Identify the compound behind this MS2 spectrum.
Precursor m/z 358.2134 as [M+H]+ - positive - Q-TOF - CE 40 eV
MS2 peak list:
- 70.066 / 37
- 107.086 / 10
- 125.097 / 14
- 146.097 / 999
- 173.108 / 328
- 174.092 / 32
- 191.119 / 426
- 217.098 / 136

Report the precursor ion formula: C20H28N3O3+. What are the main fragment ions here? 217.098 C12H13N2O2+; 191.119 C11H15N2O+; 174.092 C11H12NO+; 173.108 C11H13N2+; 146.097 C10H12N+; 70.066 C4H8N+. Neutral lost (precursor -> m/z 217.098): C8H15NO. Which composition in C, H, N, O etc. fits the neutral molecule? C20H27N3O3. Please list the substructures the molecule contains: lactam; urea; benzene ring. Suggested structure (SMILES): O=C(NC1CCCN(c2ccccc2)C1=O)NC1CCCC2OCCC12.
